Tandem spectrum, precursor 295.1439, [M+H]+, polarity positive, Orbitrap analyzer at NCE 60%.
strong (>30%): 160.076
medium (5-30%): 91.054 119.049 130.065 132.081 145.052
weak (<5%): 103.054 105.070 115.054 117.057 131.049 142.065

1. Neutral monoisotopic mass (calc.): 294.1368
2. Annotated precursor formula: C18H19N2O2+
3. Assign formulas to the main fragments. 160.076 C10H10NO+; 132.081 C9H10N+; 130.065 C9H8N+
4. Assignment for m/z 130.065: C9H8N+
5. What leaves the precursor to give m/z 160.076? C8H9NO
6. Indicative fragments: 91.054 = benzyl/tropylium
7. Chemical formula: C18H18N2O2
8. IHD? 11
9. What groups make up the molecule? amide; lactam; benzene ring
10. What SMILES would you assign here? c1ccc(CNC(=O)CN2CCc3ccccc3C2=O)cc1
